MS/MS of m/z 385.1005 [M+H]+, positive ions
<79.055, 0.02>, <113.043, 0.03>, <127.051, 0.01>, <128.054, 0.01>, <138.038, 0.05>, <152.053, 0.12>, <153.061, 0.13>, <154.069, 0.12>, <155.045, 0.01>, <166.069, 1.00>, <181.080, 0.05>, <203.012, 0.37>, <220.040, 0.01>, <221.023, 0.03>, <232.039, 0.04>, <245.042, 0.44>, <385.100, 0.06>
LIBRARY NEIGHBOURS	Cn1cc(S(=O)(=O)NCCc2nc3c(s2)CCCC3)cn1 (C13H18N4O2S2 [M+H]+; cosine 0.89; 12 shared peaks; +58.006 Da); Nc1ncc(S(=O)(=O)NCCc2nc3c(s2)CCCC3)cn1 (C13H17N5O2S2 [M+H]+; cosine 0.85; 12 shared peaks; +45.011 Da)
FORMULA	C15H20N4O4S2
PRECURSOR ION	C15H21N4O4S2+
SMILES	Cn1cc(S(=O)(=O)NCCc2nc3c(s2)CCCC3)c(=O)n(C)c1=O
INSTRUMENT	Bruker timsTOF Pro 2
COLLISION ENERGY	40 eV
CCS	185.1
